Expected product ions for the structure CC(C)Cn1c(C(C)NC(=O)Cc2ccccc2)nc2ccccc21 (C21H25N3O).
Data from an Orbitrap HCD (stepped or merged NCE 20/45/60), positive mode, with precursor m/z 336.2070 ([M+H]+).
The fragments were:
**intense [over 30%]** 336.2074 [C21H26N3O+],201.1385 [C13H17N2+],145.0758 [C9H9N2+]
**moderate [5 to 30%]** 159.0915 [C10H11N2+],146.0963 [C10H12N+],119.0601 [C7H7N2+],91.0540 [C7H7+],57.0697 [C4H9+]
**faint [up to 5%]** 280.1449 [C17H18N3O+],240.1498 [C15H18N3+],218.1653 [C13H20N3+],175.1230 [C11H15N2+],162.1150,147.0914 [C9H11N2+],146.0836 [C9H10N2+],55.0541 [C4H7+]
